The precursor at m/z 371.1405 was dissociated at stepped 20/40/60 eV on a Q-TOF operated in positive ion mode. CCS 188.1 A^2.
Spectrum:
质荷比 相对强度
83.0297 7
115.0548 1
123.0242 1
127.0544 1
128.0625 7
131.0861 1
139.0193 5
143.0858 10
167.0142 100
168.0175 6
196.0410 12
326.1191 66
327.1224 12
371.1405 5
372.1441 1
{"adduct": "[M+H]+", "neutral_mass": "370.1329", "precursor_ion": "C20H20FN2O4+", "fragments": "326.1191 C19H17FNO3+; 196.0410 C9H7FNO3+; 167.0142 C8H4FO3+; 143.0858 C11H11+; 128.0625 C10H8+", "neutral_losses": "CH3NO (formamide (or NH3 + CO)) to 326.1191", "formula": "C20H19FN2O4", "rdbe": "12", "groups": "carboxylic acid; amide; benzene ring; piperidine; aryl fluoride", "smiles": "NC(=O)C1(c2ccccc2)CCN(C(=O)c2ccc(C(=O)O)cc2F)CC1"}
